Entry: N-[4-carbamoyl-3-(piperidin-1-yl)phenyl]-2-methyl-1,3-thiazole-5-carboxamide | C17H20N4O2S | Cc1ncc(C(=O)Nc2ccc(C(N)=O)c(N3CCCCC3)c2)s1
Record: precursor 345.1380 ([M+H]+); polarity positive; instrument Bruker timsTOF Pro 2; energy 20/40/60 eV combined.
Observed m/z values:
98.0062 24 C4H4NS+
100.0219 4 C4H6NS+
104.0497 12 C7H6N+
126.0013 24 C5H4NOS+
131.0613 4 C8H7N2+
133.0649 8
146.0725 3 C8H8N3+
159.0793 4
160.1125 5 C11H14N+
161.0345 4 C8H5N2O2+
173.0349 6 C9H5N2O2+
173.1081 15 C11H13N2+
201.1026 8 C12H13N2O+
229.0975 17 C13H13N2O2+
259.0416 4 C12H9N3O2S+
260.0481 4 C12H10N3O2S+
272.0492 25 C13H10N3O2S+
328.1119 67 C17H18N3O2S+
330.1106 6
345.1384 100 C17H21N4O2S+
